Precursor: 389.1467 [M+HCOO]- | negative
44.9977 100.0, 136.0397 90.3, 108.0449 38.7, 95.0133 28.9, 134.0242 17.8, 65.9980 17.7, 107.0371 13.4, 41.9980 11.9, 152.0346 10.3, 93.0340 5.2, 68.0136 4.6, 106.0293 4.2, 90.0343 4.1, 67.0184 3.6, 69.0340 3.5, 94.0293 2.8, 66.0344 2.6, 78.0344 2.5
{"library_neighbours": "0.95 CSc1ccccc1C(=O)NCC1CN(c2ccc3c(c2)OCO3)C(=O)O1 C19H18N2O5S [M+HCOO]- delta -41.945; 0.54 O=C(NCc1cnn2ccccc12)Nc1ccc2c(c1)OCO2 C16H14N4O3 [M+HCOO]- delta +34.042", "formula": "C17H20N4O4", "precursor_ion": "C18H21N4O6-", "fragments": "152.0346 C7H6NO3-, 136.0397 C7H6NO2-, 134.0242 C7H4NO2-, 108.0449 C6H6NO-, 93.0340 C6H5O-, 65.9980 C3NO-, 44.9977 CHO2-, 41.9980 CNO-", "diagnostic_ions": "41.9980 = cyanate", "smiles": "O1COc2ccc(NC(=O)NC3(c4nc(C)no4)CCCCC3)cc21", "instrument": "Orbitrap ID-X", "collision_energy": "NCE 60%"}
